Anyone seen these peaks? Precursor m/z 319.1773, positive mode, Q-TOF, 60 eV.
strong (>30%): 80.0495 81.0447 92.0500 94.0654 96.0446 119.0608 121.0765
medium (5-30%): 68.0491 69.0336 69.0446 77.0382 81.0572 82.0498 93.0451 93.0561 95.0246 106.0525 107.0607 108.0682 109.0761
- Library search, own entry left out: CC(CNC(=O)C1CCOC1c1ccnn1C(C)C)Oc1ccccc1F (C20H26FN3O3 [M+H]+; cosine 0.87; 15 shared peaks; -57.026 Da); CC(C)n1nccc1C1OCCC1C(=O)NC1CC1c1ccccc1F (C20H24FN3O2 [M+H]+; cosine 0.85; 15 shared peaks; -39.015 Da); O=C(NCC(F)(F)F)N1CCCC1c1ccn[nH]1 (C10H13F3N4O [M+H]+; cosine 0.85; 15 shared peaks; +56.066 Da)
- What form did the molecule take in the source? [M+H]+
- Monoisotopic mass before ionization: 318.1692
- State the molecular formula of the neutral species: C16H22N4O3
- Top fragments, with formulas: 121.0765 C7H9N2+; 119.0608 C7H7N2+; 81.0447 C4H5N2+
- Unsaturation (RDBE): 8
- In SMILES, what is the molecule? Cc1cc(CNC(=O)C2CCOC2c2ccnn2C(C)C)on1
- Identified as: (2S,3S)-N-[(3-methyl-1,2-oxazol-5-yl)methyl]-2-[1-(propan-2-yl)-1H-pyrazol-5-yl]oxolane-3-carboxamide
